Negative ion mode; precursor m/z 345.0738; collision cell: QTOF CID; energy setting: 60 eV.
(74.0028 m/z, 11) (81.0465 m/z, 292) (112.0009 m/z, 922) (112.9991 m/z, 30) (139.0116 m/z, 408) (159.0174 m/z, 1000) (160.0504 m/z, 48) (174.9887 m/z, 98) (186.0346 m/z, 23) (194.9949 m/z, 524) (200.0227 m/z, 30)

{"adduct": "[M-H]-", "neutral_mass": "346.0808", "candidate_formulas": "C14H14ClF3N4O (+0.7 ppm), C8H15F5N2O7 (+3.3 ppm), C14H16F2N2O4S (+3.4 ppm), C9H14F4N6O2S (-7.0 ppm); 110 CHNOPSFCl formulas within 10 ppm", "formula": "C14H14ClF3N4O", "smiles": "Cn1nccc1C1OCCC1Nc1ncc(C(F)(F)F)cc1Cl"}
